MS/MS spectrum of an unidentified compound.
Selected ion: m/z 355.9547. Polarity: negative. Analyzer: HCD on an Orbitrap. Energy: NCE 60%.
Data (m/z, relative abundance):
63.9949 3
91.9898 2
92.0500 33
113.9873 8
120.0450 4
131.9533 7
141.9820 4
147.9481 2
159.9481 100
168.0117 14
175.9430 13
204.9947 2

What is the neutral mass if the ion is [M-H]-? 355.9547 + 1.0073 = 356.9620 Da.
Accurate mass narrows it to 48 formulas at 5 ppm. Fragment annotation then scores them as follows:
C8H10Cl2N5O3PS +0.2 ppm, 100%
C9H9Cl2F4NO3S +1.0 ppm, 100%
C14H9Cl2NO4S -2.7 ppm, 100%
Rather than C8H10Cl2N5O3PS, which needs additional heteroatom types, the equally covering C14H9Cl2NO4S is selected (-2.7 ppm, RDBE 10).
Fragments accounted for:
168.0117 C7H6NO2S-, loss of C7H2Cl2O2
120.0450 C7H6NO-, loss of C7H2Cl2O3S
92.0500 C6H6N-, loss of C8H2Cl2O4S
These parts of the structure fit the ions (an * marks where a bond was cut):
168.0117 *N1CS(=O)(=O)c2ccccc21
Solution: Dotinurad (C14H9Cl2NO4S), SMILES c1ccc2c(c1)N(C(=O)c1cc(Cl)c(O)c(Cl)c1)CS2(=O)=O.
